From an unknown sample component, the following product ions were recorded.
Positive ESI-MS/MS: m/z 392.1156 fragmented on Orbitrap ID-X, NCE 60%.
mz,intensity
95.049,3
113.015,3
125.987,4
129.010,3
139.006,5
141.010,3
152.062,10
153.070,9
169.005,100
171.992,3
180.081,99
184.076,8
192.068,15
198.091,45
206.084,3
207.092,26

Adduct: [M+H]+
Formula: C22H18ClN3O2
Smiles: COc1ccc(Cl)cc1C(=O)NN=Cc1ccc2c(c1)c1ccccc1n2C
